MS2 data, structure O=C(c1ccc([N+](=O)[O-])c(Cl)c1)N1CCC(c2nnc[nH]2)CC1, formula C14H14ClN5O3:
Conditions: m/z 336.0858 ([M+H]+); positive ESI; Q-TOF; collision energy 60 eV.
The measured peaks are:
**30-100%** 137.987 / 109.992 [C6H3Cl+] / 125.987 / 97.993
**5-30%** 119.014 / 153.982
**0-5%** 103.018 [C7H3O+] / 75.024 [C6H3+]
Ion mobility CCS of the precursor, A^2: 181.1
